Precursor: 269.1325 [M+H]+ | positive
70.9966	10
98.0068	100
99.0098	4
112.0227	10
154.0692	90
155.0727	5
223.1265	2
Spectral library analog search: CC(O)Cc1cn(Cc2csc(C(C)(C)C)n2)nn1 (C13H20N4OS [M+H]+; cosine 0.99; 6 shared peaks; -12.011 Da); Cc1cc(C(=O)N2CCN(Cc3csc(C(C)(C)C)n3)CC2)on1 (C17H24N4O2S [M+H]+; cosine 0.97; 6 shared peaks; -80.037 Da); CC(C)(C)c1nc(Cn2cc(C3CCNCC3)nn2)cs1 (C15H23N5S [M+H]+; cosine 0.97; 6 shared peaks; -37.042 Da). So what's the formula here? C13H20N2O2S. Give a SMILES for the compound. C(=O)(O)C1CCCN1Cc1csc(C(C)(C)C)n1. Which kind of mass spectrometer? Bruker timsTOF Pro 2. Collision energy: 40 eV. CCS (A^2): 159.2.
